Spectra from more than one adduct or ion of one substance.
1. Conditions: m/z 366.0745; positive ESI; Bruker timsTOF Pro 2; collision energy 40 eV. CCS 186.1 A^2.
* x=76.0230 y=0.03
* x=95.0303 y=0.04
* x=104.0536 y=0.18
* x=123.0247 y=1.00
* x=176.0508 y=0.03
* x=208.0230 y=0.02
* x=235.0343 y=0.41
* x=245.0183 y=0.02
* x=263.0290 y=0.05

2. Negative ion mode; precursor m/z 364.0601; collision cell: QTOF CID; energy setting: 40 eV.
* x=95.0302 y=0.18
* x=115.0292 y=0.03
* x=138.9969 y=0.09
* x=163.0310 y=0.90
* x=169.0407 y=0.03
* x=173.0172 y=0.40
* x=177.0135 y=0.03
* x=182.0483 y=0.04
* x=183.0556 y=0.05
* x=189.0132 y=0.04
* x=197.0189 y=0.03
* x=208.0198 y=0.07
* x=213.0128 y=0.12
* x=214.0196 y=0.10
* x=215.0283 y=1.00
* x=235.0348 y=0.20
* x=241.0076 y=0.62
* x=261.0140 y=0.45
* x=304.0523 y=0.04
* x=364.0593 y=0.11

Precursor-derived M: 365.0672 from 366.0745 as [M+H]+; 365.0674 from 364.0601 as [M-H]-.
formula: C16H16FN3O2S2
fragments: from the [M-H]- precursor, 261.0140 C12H6FN2O2S-, 241.0076 C12H5N2O2S-, 235.0348 C11H8FN2OS-, 215.0283 C11H7N2OS-, 173.0172 C9H5N2S-
smiles: O=C(Nc1nc(CC(=O)N2CCSCC2)cs1)c1ccccc1F
